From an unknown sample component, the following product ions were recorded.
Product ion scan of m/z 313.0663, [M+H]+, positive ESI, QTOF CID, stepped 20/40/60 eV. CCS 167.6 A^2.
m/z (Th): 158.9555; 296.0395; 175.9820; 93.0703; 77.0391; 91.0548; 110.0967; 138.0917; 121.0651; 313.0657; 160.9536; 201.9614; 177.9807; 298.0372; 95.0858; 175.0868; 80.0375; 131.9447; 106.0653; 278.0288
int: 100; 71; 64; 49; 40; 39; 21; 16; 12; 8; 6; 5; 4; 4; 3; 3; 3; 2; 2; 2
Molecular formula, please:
C12H17BrN4O
Can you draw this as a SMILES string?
NC1CC2CC(C(=O)NCc3[nH]ncc3Br)CC12
